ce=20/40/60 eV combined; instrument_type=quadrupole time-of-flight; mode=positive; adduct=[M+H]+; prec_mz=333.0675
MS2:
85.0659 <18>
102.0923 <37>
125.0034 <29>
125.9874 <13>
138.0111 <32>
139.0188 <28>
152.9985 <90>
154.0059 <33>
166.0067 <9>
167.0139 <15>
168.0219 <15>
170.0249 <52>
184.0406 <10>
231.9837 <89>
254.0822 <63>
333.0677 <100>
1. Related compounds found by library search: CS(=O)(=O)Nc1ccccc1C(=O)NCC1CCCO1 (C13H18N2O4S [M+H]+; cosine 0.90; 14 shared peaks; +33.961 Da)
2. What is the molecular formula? C13H17ClN2O4S
3. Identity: 5-chloro-2-methanesulfonamido-N-[(oxolan-2-yl)methyl]benzamide
4. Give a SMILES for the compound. CS(=O)(=O)Nc1ccc(Cl)cc1C(=O)NCC1CCCO1
